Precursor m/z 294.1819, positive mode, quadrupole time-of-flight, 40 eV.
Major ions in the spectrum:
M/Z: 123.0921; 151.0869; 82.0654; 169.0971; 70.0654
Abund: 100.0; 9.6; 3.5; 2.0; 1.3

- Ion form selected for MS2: [M+H]+
- What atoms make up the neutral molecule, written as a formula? C15H23N3O3
- Compound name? 3-[N-cyclopropyl-2-(1,3,5-trimethyl-1H-pyrazol-4-yl)acetamido]-2-methylpropanoic acid
- Molecular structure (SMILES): C(=O)(O)C(C)CN(C(=O)Cc1c(C)nn(C)c1C)C1CC1
